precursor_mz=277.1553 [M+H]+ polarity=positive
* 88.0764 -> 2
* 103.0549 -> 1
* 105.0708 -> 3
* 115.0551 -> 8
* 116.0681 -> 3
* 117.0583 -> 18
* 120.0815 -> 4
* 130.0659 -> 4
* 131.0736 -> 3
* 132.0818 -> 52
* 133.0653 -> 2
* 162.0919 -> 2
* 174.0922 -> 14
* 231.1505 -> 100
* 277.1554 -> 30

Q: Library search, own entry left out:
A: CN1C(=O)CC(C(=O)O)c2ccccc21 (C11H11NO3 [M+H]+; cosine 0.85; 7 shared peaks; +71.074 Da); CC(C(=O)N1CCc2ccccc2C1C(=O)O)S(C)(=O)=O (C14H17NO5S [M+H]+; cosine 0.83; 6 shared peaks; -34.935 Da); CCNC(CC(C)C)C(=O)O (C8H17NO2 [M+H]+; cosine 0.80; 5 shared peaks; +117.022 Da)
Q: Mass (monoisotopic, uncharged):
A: 276.1474
Q: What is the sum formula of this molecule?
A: C15H20N2O3
Q: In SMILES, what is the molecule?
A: O=C(C)Nc1cccc2c1CCN(C(CC)C(=O)O)C2
Q: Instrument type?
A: Bruker timsTOF Pro 2
Q: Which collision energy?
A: 20/40/60 eV combined
Q: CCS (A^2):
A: 163.4
